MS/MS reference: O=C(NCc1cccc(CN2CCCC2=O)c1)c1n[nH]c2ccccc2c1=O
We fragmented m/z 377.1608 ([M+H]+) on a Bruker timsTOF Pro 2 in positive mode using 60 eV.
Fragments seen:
77.0385 17 C6H5+
79.0542 23 C6H7+
90.0341 3
103.0544 19 C8H7+
105.0703 100 C8H9+
117.0446 3 C7H5N2+
120.0812 6 C8H10N+
145.0401 10 C8H5N2O+
CCS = 183.5
